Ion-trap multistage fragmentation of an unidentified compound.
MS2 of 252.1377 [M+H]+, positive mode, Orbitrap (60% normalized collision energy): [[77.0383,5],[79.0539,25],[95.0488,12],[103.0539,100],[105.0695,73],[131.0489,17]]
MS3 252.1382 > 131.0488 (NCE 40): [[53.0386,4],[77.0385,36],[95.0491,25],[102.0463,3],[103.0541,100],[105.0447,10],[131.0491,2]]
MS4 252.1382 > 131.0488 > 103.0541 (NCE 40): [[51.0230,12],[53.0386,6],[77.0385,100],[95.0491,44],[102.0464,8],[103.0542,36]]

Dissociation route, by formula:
C17H18NO+ -(C8H11N)-> C9H7O+ -(CO)-> C8H7+
FORMULA	C17H17NO
CLASS	Phenylpropanoids and polyketides > Cinnamic acids and derivatives > Cinnamic acid amides
NAME	N-Phenethylcinnamamide
SMILES	O=C(C=Cc1ccccc1)NCCc1ccccc1
